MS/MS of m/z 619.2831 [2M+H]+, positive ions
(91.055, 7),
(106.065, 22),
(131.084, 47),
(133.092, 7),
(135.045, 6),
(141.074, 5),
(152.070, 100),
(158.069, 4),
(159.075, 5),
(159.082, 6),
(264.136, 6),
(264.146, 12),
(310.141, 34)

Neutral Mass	309.1365
Formula	C19H19NO3
Fragments	152.070 C8H10NO2+, 135.045 C8H7O2+, 131.084 C10H11+, 106.065 C7H8N+, 91.055 C7H7+
Smiles	C1c2ccccc2CCC1C(=O)NC(C(=O)O)c1ccccc1
Name	2-phenyl-2-[(1,2,3,4-tetrahydronaphthalen-2-yl)formamido]acetic acid
Instrument	Bruker timsTOF Pro 2
Collision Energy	40 eV
Ccs	245.9
